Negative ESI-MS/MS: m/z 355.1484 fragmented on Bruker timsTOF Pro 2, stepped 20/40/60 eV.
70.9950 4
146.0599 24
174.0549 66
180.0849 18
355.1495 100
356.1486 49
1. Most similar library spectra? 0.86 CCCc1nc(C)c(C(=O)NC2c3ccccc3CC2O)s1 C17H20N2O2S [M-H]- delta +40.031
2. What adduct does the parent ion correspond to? [M-H]-
3. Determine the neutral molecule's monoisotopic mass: 356.1558
4. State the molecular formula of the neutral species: C20H24N2O2S
5. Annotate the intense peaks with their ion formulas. 180.0849 C10H14NS-; 174.0549 C10H8NO2-; 146.0599 C9H8NO-
6. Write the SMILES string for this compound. Cc1nc(C2CCCCC2)sc1C(=O)NC1c2ccccc2CC1O
